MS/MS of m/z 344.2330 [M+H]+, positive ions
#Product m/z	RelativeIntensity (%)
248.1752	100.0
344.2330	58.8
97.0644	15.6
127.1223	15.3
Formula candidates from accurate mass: C10H27F2N9O2 (+0.4 ppm), C20H29N3O2 (-0.7 ppm), C17H33ClF3N (+1.1 ppm), C15H32F3N3S (-3.4 ppm); 11 CHNOPSFCl formulas within 5 ppm
Which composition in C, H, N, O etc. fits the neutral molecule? C20H29N3O2
Peak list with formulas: 248.1752 C14H22N3O+, 97.0644 C6H9O+
Connectivity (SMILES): CC1(C)CC1C(=O)N1CCC(c2nccc(C3CCOCC3)n2)CC1
Which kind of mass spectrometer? Orbitrap ID-X
Which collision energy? 20% (normalized)
